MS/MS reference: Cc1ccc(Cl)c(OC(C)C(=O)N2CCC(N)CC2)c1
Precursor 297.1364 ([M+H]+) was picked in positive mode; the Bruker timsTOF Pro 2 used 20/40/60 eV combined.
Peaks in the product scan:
82.0657(0.21) [C5H8N+]  83.0734(0.30) [C5H9N+]  84.0813(0.39) [C5H10N+]  105.0706(0.25) [C8H9+]  125.0160(0.33) [C7H6Cl+]  169.0425(0.97) [C9H10ClO+]  280.1107(0.54) [C15H19ClNO2+]  297.1371(1.00) [C15H22ClN2O2+]
CCS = 167.8
